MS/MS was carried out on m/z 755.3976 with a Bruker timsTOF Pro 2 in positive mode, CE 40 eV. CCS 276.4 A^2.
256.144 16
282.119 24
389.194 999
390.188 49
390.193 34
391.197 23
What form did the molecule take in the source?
[2M+Na]+
Neutral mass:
366.2056
Which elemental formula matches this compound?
C21H26N4O2
Main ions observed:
389.194 C21H26N4NaO2+
Substructure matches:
amide; tertiary amine; urea; benzene ring; piperazine
Candidate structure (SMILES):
CN1CCN(C(=O)CNC(=O)NCc2ccccc2)C(c2ccccc2)C1
